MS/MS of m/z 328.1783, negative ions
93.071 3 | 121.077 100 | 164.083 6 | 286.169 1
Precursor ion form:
[M-H]-
Formula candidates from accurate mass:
C17H23N5O2 (+1.2 ppm), C9H28ClN9S (-6.4 ppm), C10H28FN7S2 (+7.3 ppm), C10H28N5O5P (+8.4 ppm), C14H27N5O2S (-9.0 ppm); 27 CHNOPSFCl formulas within 10 ppm
Formula:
C17H23N5O2
Elucidated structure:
CCc1cc(C(=O)NC2CCC(Cc3nnc(C)o3)C2)c(C)nn1
Title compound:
6-ethyl-3-methyl-N-[(1S,3R)-3-[(5-methyl-1,3,4-oxadiazol-2-yl)methyl]cyclopentyl]pyridazine-4-carboxamide
Instrument:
Bruker timsTOF Pro 2
Which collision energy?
40 eV
CCS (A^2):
186.1
